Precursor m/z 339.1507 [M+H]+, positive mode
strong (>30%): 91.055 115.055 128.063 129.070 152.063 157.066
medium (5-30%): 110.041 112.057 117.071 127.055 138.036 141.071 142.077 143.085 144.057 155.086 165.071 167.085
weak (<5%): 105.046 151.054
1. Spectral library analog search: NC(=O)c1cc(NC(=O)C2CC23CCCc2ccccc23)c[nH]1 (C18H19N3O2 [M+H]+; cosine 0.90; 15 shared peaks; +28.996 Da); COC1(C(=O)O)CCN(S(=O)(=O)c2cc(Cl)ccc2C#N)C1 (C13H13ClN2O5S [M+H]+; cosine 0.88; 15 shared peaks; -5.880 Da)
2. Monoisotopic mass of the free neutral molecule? 338.1431
3. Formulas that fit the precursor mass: C20H19FN2O2 (+1.1 ppm), C19H24ClFO2 (-4.3 ppm), C15H25F2O4P (-7.2 ppm); 51 CHNOPSFCl formulas within 10 ppm
4. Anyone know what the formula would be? C20H19FN2O2
5. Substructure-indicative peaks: 91.055 = benzyl/tropylium
6. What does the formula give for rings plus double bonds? 12
7. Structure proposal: C1CCC2(CC2C(=O)Nc2ccc(F)c(C(N)=O)c2)c2ccccc21
8. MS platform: Bruker timsTOF Pro 2
9. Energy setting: 60 eV
10. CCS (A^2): 192.1
